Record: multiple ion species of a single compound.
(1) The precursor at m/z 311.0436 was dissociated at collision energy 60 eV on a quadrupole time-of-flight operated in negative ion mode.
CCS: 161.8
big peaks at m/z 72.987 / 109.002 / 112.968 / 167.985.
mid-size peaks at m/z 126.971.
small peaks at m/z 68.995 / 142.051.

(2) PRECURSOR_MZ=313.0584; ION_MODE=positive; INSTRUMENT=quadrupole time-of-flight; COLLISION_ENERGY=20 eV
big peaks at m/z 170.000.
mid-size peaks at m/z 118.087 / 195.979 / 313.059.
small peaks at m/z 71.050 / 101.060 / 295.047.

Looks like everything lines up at 312.0509 from 311.0436 as [M-H]-; 312.0511 from 313.0584 as [M+H]+ neutral.
{"formula": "C9H11F3N4O3S", "fragments": "from the [M+H]+ precursor, 195.979 C4HF3N3OS+, 118.087 C5H12NO2+, 101.060 C5H9O2+", "smiles": "O=C(Nc1nnc(C(F)(F)F)s1)NC1(CO)CCOC1", "name": "3-[3-(hydroxymethyl)oxolan-3-yl]-1-[5-(trifluoromethyl)-1,3,4-thiadiazol-2-yl]urea"}
